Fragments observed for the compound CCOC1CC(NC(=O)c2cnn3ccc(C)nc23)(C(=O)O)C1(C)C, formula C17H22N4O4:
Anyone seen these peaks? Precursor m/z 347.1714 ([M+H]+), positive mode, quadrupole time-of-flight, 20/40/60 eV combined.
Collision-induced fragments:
105.0451 5, 132.0560 6, 160.0511 100, 301.1665 5, 347.1717 3
CCS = 178.3
